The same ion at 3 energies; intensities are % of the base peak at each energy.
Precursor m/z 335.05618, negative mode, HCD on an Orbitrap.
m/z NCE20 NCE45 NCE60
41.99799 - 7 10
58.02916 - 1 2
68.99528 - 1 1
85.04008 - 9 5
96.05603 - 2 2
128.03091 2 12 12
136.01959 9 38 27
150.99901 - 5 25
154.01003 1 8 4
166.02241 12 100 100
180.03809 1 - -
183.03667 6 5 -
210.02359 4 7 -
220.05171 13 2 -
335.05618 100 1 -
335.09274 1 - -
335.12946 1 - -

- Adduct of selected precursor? [M-H]-
- MolecularFormula: C12H9F5N4O2
- What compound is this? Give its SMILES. Cn1c(C(F)(F)F)nn(CC(=O)Nc2cc(F)ccc2F)c1=O
